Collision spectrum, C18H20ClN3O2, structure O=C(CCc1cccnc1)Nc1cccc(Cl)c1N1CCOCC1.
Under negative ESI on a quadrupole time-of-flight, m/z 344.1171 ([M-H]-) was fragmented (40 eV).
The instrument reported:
mass = 116.0503, h = 4
mass = 130.0533, h = 7
mass = 131.0611, h = 3
mass = 131.0634, h = 5
mass = 142.0054, h = 43
mass = 150.0532, h = 7
mass = 151.0068, h = 100
mass = 165.0223, h = 33
mass = 167.0383, h = 5
mass = 211.0652, h = 8
mass = 344.1179, h = 12
